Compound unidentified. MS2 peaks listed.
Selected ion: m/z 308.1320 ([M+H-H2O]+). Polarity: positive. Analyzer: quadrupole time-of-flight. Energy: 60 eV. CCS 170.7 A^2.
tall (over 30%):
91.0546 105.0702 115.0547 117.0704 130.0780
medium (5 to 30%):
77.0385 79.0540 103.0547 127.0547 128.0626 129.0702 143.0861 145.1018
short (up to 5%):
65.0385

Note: [M+H-H2O]+ assumed; M = 308.1320 + 17.0033 = 325.1353 Da.
38 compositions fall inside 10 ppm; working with C17H16FN5O (+4.3 ppm; RDBE 12).
Here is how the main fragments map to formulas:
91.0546 C7H7+, loss of C10H8FN5; benzyl/tropylium
79.0540 C6H7+, loss of C11H8FN5
77.0385 C6H5+, loss of C11H10FN5; phenyl
Conclusion: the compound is O=C(NCc1ccccn1)Nc1ccnn1Cc1ccccc1F, formula C17H16FN5O.
